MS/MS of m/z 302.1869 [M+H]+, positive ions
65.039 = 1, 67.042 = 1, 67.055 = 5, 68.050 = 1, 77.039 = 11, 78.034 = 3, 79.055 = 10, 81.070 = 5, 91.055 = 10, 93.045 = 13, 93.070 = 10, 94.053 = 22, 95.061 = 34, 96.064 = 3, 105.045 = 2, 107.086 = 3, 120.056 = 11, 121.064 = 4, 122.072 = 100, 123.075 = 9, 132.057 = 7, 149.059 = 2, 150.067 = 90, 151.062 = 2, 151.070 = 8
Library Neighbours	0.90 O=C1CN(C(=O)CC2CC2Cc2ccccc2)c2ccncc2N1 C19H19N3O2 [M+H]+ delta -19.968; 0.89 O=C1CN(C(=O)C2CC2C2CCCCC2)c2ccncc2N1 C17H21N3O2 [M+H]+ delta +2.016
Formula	C17H23N3O2
Precursor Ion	C17H24N3O2+
Fragments	150.067 C7H8N3O+, 122.072 C6H8N3+, 120.056 C6H6N3+, 95.061 C5H7N2+, 94.053 C5H6N2+, 93.045 C5H5N2+, 79.055 C6H7+, 77.039 C6H5+
Smiles	O=C1CN(C(=O)CCCC2CCCCC2)c2ccncc2N1
Instrument	Bruker timsTOF Pro 2
Collision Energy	60 eV
Ccs	184.9
